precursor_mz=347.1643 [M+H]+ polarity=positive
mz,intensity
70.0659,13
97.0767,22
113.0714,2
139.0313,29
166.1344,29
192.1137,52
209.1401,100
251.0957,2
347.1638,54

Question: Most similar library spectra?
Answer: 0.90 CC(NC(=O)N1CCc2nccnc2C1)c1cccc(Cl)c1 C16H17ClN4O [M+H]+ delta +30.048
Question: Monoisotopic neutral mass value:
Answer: 346.1560
Question: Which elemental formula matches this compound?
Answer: C18H23ClN4O
Question: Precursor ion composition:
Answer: C18H24ClN4O+
Question: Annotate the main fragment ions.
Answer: 209.1401 C10H17N4O+, 192.1137 C10H14N3O+, 166.1344 C9H16N3+, 139.0313 C8H8Cl+, 97.0767 C5H9N2+
Question: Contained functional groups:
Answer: urea; benzene ring; pyrrolidine; pyrazole; aryl chloride
Question: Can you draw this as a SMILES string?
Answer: CC(NC(=O)N1CCCC1Cc1ccnn1C)c1ccc(Cl)cc1
Question: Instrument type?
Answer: Bruker timsTOF Pro 2
Question: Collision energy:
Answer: 20 eV
Question: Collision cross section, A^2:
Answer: 175.5
